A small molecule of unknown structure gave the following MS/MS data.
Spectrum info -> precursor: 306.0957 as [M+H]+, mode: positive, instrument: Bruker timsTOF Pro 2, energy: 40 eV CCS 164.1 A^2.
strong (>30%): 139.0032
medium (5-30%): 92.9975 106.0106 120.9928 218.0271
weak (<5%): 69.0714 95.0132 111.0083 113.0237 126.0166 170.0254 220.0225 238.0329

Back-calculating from [M+H]+, 306.0957 - 1.0073 yields a neutral mass of 305.0884 Da.
Got 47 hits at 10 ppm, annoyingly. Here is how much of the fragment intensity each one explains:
C10H15F4NO5 -0.7 ppm, 93%
C8H18ClF2N5OS -1.4 ppm, 97%
C13H14F3NO4 +3.1 ppm, 100%
C11H16F5NOS +3.8 ppm, 92%
C14H15F4NS +7.5 ppm, 92%
Equal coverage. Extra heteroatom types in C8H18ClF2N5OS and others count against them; C13H14F3NO4 stands (+3.1 ppm, RDBE 6).
How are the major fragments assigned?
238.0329 C8H7F3NO4+, loss of C5H8
220.0225 C8H5F3NO3+, loss of C5H10O
218.0271 C8H6F2NO4+, loss of C5H9F
139.0032 C6H3O4+, loss of C7H12F3N
106.0106 C3H2F2NO+, loss of C10H13FO3
95.0132 C5H3O2+, loss of C8H12F3NO2
92.9975 C5HO2+, loss of C8H14F3NO2
The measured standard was 5-[(cyclobutylmethyl)(2,2,2-trifluoroethyl)carbamoyl]furan-3-carboxylic acid (C13H14F3NO4), SMILES O=C(O)c1coc(C(=O)N(CC2CCC2)CC(F)(F)F)c1.
